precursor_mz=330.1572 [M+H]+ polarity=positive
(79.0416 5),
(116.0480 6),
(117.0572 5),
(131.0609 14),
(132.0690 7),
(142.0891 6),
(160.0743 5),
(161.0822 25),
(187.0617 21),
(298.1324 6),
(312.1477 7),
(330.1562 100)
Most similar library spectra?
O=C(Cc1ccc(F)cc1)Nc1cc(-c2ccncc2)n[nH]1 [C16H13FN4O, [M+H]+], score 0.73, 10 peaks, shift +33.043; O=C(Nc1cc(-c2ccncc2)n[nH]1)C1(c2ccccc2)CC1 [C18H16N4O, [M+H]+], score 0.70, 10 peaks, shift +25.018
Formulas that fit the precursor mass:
C11H22F3N5OS (+0.6 ppm), C16H19N5O3 (+3.4 ppm), C9H24FN7OS2 (+9.6 ppm); 39 CHNOPSFCl formulas within 10 ppm
State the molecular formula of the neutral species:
C16H19N5O3
Proposed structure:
COC(=O)N1CCCC(C(=O)Nc2cc(-c3ccncc3)n[nH]2)C1
Proposed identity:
methyl 3-{[3-(pyridin-4-yl)-1H-pyrazol-5-yl]carbamoyl}piperidine-1-carboxylate
MS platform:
Bruker timsTOF Pro 2
Collision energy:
20/40/60 eV combined
CCS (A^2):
183.3
